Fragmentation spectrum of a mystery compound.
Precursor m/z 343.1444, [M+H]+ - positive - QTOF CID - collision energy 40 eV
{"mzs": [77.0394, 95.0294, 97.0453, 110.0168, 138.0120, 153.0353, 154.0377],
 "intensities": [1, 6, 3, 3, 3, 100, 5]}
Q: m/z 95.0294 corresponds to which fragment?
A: C6H4F+
Q: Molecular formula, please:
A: C19H19FN2O3
Q: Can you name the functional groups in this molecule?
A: amide, methoxy, benzene ring, pyrrolidine, aryl fluoride
Q: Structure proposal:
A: Fc1ccc(OC)c(C(=O)N2CCC(C(N)=O)(c3ccccc3)C2)c1
